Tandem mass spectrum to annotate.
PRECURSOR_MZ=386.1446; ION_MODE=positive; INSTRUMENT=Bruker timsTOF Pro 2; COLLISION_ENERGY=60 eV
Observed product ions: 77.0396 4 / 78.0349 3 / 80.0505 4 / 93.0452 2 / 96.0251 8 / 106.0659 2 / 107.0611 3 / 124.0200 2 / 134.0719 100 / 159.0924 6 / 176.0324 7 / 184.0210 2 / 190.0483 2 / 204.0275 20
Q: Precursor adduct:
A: [M+H]+
Q: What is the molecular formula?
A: C16H18F3N5O3
Q: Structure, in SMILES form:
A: COCc1nc2n(n1)CC(NC(=O)c1cccnc1OCC(F)(F)F)CC2
